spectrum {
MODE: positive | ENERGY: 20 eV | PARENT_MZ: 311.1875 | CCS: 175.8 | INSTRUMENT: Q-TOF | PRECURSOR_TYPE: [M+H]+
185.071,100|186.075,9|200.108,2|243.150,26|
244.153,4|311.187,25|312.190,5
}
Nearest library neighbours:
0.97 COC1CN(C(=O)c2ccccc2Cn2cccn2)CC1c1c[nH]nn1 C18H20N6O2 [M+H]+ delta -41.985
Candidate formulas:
C16H27N2O2P (-2.6 ppm), C18H22N4O (+2.8 ppm), C8H20F2N10O (+4.1 ppm), C12H24F2N4O3 (-4.6 ppm), C11H19FN10 (+7.8 ppm); 23 CHNOPSFCl formulas within 10 ppm
Anyone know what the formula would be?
C18H22N4O
Assigned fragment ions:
243.150 C15H19N2O+, 185.071 C11H9N2O+
Any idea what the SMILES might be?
CN1CC2(CCN(C(=O)c3ccccc3Cn3cccn3)C2)C1
